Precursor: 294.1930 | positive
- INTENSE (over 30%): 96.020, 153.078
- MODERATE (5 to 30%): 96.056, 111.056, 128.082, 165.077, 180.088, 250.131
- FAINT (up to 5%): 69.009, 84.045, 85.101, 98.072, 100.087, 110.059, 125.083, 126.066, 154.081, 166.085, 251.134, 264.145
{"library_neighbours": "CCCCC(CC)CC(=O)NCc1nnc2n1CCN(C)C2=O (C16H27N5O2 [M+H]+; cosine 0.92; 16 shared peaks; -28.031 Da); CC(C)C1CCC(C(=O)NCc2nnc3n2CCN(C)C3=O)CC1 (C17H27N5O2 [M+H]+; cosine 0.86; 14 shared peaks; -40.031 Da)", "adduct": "[M+H]+", "candidate_formulas": "C14H23N5O2 (+1.9 ppm), C12H28N3O3P (-3.8 ppm), C11H27N5O2S (-9.6 ppm); 8 CHNOPSFCl formulas within 10 ppm", "formula": "C14H23N5O2", "smiles": "CCC(C)(CC)C(=O)NCc1nnc2n1CCN(C)C2=O", "instrument": "Bruker timsTOF Pro 2", "collision_energy": "60 eV", "ccs": "171.4"}
